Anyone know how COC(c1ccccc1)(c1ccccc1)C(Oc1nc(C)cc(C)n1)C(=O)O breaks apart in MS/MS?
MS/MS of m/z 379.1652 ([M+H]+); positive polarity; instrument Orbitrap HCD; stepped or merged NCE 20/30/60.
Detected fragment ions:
- high (> 30 %): 303.1489 [C20H19N2O+]; 178.0774 [C14H10+]; 125.0706 [C6H9N2O+]
- mid (5–30 %): 329.1279 [C21H17N2O2+]; 301.1333 [C20H17N2O+]; 179.0853 [C14H11+]; 82.0647
- low (≤ 5 %): 273.1383 [C19H17N2+]
